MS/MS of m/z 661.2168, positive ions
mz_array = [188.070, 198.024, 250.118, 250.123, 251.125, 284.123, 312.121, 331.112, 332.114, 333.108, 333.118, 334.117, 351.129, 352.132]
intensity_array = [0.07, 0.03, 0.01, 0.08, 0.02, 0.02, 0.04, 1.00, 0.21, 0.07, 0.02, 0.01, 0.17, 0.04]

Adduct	[2M+H]+
Neutral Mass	330.1038
Formula	C17H18N2O3S
Precursor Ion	C34H37N4O6S2+
Fragments	250.123 C17H16NO+
Smiles	O=C(c1cc(C)ccc1S(N)(=O)=O)N1CCc2c(C)cccc21
Instrument	Bruker timsTOF Pro 2
Collision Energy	40 eV
Ccs	243.8
